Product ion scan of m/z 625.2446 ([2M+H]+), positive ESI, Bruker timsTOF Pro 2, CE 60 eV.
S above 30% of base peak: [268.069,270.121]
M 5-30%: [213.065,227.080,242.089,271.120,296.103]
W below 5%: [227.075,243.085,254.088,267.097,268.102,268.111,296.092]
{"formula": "C14H15F3N4O", "groups": "aniline nitrogen, nitrile, urea, benzene ring, trifluoromethyl", "name": "4-[4-cyano-3-(trifluoromethyl)phenyl]-1,4-diazepane-1-carboxamide", "smiles": "N#Cc1ccc(N2CCCN(C(N)=O)CC2)cc1C(F)(F)F"}
